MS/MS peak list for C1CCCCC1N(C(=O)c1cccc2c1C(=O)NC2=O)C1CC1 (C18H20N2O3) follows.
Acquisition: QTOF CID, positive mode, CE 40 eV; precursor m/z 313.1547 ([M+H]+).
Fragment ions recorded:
MINOR [below 5%] at m/z 173.0349 [C9H5N2O2+] / 75.0230 [C6H3+].
MODERATE [5-30%] at m/z 146.0242 [C8H4NO2+] / 103.0181 [C7H3O+].
MAJOR [above 30% of base peak] at m/z 174.0191 [C9H4NO3+].
CCS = 172.2
